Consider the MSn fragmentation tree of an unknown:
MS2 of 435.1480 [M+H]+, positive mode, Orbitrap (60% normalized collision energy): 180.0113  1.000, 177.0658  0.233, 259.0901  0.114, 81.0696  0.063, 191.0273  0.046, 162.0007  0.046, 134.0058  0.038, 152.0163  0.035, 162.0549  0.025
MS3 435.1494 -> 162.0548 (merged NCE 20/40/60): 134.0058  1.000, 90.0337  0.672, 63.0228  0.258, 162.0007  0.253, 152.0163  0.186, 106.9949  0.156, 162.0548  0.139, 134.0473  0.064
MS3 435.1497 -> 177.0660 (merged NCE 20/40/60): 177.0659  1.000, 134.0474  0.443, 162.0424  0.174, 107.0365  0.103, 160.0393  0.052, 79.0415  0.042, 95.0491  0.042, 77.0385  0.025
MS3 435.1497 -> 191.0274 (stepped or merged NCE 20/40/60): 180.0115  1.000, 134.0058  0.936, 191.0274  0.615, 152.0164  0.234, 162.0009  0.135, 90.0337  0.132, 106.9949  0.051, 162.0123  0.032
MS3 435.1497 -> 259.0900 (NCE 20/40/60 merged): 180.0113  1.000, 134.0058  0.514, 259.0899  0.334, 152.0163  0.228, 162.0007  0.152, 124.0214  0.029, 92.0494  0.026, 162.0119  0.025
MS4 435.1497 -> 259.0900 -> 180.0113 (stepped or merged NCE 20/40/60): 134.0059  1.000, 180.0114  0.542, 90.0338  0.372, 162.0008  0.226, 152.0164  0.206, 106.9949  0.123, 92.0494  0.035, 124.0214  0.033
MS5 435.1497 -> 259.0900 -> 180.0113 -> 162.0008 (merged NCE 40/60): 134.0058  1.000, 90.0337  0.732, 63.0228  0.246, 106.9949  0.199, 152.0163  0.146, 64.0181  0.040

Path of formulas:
C23H23N4O3S+ -(C14H14N2OS)-> C9H9N2O2+
C23H23N4O3S+ -(C14H16N2O2)-> C9H7N2OS+
C23H23N4O3S+ -(C9H8N2O2)-> C14H15N2OS+
FORMULA: C23H22N4O3S
SMILES: COc1ccc2c(=O)n(CC3CCN(C(=O)c4nc5ccccc5s4)CC3)cnc2c1
